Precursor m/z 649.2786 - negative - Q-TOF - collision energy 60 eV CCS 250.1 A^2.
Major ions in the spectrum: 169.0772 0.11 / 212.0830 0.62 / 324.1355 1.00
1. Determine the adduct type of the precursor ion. [2M-H]-
2. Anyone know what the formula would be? C18H19N3O3
3. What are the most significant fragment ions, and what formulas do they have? 324.1355 C18H18N3O3-, 212.0830 C12H10N3O-, 169.0772 C11H9N2-
4. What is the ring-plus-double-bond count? 11
5. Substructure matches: carboxylic acid, amide, benzene ring, pyrimidine
6. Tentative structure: Cc1nc(-c2ccccc2)ncc1C(=O)NC1CCCC1C(=O)O
